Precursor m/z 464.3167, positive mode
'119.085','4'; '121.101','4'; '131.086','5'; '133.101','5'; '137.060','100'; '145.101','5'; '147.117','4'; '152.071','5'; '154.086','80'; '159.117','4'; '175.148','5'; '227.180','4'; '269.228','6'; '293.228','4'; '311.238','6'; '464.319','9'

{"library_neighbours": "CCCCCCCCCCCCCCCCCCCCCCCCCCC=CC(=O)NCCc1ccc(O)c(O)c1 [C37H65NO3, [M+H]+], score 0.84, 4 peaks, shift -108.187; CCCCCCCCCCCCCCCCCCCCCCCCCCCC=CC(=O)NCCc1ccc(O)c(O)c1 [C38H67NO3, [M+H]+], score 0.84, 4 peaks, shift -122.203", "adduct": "[M+H]+", "neutral_mass": "463.3086", "formula": "C30H41NO3", "smiles": "CCC=CCC=CCC=CCC=CCC=CCC=CCCC(=O)NCCc1ccc(O)c(O)c1", "name": "dopamine-C22:6", "instrument": "Orbitrap ID-X", "collision_energy": "NCE 15%"}
